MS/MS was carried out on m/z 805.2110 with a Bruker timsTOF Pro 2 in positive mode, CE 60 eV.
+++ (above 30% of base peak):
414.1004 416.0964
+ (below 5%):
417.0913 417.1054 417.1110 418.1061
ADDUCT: [2M+Na]+
FORMULA: C19H19ClFN3O3
